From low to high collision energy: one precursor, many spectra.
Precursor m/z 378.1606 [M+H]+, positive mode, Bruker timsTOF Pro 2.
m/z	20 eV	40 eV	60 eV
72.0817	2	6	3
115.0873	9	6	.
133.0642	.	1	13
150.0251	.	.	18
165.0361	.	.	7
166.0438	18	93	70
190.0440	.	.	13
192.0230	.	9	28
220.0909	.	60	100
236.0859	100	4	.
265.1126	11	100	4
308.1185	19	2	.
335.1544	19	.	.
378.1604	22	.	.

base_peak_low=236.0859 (C11H14N3OS+); base_peak_high=220.0909 (C11H14N3S+)
Top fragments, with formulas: 335.1544 C16H23N4O2S+; 308.1185 C13H18N5O2S+; 265.1126 C12H17N4OS+; 236.0859 C11H14N3OS+; 220.0909 C11H14N3S+; 192.0230 C8H6N3OS+; 190.0440 C9H8N3S+; 166.0438 C7H8N3S+
Proposed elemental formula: C17H23N5O3S
Structure, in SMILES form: CCCC(=O)Nc1nc2ccc(NC(=O)C(CCC)NC(N)=O)cc2s1
Which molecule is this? (2R)-N-(2-butanamido-1,3-benzothiazol-6-yl)-2-(carbamoylamino)pentanamide
